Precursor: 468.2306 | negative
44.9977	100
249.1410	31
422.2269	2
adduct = [M+HCOO]-
candidate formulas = C25H30FN3O2 (+0.5 ppm), C19H35ClF5NO (-0.8 ppm), C18H30FN9S (-1.2 ppm); 37 CHNOPSFCl formulas within 5 ppm
formula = C25H30FN3O2
smiles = Cc1ccc(CNC(=O)C2CCN(C(=O)NC3CC(c4ccccc4)C3)CC2)cc1F
instrument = Orbitrap ID-X
collision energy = NCE 20%
